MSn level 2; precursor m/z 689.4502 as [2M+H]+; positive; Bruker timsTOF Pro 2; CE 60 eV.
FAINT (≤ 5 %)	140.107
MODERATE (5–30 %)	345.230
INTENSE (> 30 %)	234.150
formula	C19H28N4O2
smiles	CCc1nnc(CN2CC(COc3ccccc3)OC(C)(C)C2)n1C
